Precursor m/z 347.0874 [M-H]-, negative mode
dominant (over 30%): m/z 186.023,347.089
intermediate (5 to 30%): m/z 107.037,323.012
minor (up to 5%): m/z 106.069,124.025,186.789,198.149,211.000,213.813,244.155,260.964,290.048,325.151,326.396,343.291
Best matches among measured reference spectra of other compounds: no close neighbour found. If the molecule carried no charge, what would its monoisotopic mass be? 348.0944. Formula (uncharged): C17H17FN2O3S. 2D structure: COc1ccccc1S(=O)(=O)NCCc1c[nH]c2ccc(F)cc12. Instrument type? Bruker timsTOF Pro 2. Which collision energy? 20/40/60 eV combined. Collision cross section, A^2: 190.5.
